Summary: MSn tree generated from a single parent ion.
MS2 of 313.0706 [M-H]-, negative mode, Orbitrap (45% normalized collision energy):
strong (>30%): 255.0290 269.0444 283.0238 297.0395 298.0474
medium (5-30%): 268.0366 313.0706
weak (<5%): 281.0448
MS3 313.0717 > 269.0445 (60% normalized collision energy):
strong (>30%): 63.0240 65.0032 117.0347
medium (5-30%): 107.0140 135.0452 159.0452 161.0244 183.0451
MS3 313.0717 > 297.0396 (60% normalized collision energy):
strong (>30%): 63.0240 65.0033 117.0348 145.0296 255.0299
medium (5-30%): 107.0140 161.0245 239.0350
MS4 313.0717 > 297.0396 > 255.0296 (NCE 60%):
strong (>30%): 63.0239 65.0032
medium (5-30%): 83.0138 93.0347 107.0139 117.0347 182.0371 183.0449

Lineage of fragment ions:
C17H13O6- -(C2H4O)-> C15H9O5-
C17H13O6- -(CH4)-> C16H9O6- -(C2H2O)-> C14H7O5-
1. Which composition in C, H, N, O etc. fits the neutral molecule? C17H14O6
2. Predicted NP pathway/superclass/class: Shikimates and Phenylpropanoids > Flavonoids > Flavones
3. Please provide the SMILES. COc1cc(O)c2c(=O)cc(-c3ccc(O)c(OC)c3)oc2c1
4. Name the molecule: Velutin
5. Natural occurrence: Lethedon tannensis, Artemisia gmelinii, among others
